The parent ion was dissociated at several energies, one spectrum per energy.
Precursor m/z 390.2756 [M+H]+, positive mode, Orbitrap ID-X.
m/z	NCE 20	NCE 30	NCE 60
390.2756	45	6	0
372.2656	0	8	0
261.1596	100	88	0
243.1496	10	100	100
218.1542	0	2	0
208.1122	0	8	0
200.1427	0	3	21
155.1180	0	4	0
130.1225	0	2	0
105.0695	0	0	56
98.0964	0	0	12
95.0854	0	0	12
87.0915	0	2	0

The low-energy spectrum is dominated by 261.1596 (C15H21N2O2+), the high-energy spectrum by 243.1496 (C15H19N2O+).
Exercise: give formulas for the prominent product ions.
261.1596 C15H21N2O2+, 243.1496 C15H19N2O+, 200.1427 C14H18N+, 105.0695 C8H9+, 98.0964 C6H12N+, 95.0854 C7H11+
Formula:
C22H35N3O3
Molecular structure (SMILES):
CC1CC(CNC(=O)NCC2CCN(CC(O)c3ccccc3)CC2)CCO1
